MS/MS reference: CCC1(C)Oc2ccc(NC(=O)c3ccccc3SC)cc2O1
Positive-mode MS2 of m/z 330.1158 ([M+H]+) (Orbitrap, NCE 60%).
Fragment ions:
44.979[0.53], 79.054[0.04], 123.026[0.23], 151.021[1.00]
